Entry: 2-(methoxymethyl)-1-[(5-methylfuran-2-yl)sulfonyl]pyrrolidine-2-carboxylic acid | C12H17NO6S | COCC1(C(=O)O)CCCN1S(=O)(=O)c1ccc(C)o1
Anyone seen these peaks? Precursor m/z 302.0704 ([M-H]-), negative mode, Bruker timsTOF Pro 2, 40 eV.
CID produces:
146.0265 (0.069)
144.9966 (0.314)
134.0602 (0.027)
82.0647 (0.048)
81.0345 (1.000)
80.0269 (0.124)
64.9708 (0.052)
63.9622 (0.095)
Collision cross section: 163.6
